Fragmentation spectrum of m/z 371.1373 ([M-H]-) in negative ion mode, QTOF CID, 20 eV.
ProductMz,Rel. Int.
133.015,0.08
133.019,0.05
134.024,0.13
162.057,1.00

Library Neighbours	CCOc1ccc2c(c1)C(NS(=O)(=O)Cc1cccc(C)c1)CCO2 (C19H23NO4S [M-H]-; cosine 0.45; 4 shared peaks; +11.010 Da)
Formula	C18H20N4O5
Smiles	CCOc1cc(C#N)ccc1OCC(=O)N(C)CC(=O)Nc1cc(C)on1
